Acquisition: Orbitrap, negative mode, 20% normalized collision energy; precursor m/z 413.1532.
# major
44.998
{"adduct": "[M+HCOO]-", "candidate_formulas": "C18H22F2N2O4 (+0.6 ppm), C22H25O3P (+2.4 ppm), C15H30Cl2N4S (-5.0 ppm); 43 CHNOPSFCl formulas within 5 ppm", "formula": "C18H22F2N2O4", "groups": "amide, methoxy, benzene ring, piperidine", "smiles": "COc1ccc(C(=O)N2CCC(NC(=O)C3CC3)CC2)cc1OC(F)F"}
